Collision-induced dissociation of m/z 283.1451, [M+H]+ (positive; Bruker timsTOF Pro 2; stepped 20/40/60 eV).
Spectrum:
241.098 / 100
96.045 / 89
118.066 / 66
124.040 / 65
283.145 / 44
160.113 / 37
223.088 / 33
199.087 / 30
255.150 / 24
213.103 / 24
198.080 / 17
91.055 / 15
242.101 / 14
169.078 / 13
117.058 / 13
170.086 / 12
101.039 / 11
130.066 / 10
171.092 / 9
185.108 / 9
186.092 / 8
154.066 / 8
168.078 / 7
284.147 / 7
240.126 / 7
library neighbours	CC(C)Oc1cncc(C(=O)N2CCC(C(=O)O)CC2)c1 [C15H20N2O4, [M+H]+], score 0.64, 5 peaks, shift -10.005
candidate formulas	C9H20ClFN6O (+2.5 ppm), C16H23ClO2 (-3.0 ppm), C17H18N2O2 (+3.5 ppm), C13H24ClFO3 (-7.0 ppm), C14H22N2O2S (-8.4 ppm); 22 CHNOPSFCl formulas within 10 ppm
formula	C17H18N2O2
smiles	C#Cc1cccc(N(C(=O)Cc2cc(C)on2)C(C)C)c1
